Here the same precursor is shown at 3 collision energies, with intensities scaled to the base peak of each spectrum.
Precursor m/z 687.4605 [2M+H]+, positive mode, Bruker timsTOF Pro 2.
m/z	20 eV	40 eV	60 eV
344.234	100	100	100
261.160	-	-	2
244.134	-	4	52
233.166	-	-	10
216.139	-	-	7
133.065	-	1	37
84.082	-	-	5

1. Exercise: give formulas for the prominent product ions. 344.234 C20H30N3O2+; 244.134 C15H18NO2+; 133.065 C9H9O+
2. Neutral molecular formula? C20H29N3O2
3. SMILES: Cc1cc(C)cc(C(=O)N2CCCC(C(=O)N3CCCC(N)C3)C2)c1
